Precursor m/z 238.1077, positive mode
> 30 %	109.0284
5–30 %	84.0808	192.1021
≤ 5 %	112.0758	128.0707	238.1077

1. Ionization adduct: [M+H]+
2. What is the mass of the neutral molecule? 237.1001
3. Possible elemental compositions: C12H15NO4 (+1.3 ppm), C10H17F2NOS (+2.2 ppm), C7H16ClN5O2 (+4.9 ppm); 5 CHNOPSFCl formulas within 5 ppm
4. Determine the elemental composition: C12H15NO4
5. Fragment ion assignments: 192.1021 C11H14NO2+, 109.0284 C6H5O2+, 84.0808 C5H10N+
6. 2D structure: o1c(C)ccc1C(=O)N1CCC(C)(C(=O)O)C1
7. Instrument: Orbitrap ID-X
8. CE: 30% (normalized)
